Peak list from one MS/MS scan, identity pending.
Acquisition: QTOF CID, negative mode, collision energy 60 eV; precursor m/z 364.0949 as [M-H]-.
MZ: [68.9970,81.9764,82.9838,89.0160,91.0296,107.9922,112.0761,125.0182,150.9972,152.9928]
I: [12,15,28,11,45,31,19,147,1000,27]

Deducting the [M-H]- adduct from the precursor gives 364.0949 + 1.0073 = 365.1022 Da.
113 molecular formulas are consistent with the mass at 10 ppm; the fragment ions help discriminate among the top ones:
C14H18F3N3O3S +0.2 ppm, 100%
C10H17F2N9S2 +1.5 ppm, 99%
C17H17F2N3O2S +3.3 ppm, 100%
C10H20N7O4PS -3.7 ppm, 100%
Fragments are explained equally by C14H18F3N3O3S and C17H17F2N3O2S; identified formula C14H18F3N3O3S (+0.2 ppm, RDBE 6).
Assigned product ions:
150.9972 C6H3N2OS-, loss of C8H14F3NO2
125.0182 C5H5N2S-, loss of C9H12F3NO3
Final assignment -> 2,2-dimethyl-N-{4H,6H,7H-pyrano[4,3-d][1,3]thiazol-2-yl}-6-(trifluoromethyl)morpholine-4-carboxamide, C14H18F3N3O3S, CC1(C)CN(C(=O)Nc2nc3c(s2)COCC3)CC(C(F)(F)F)O1
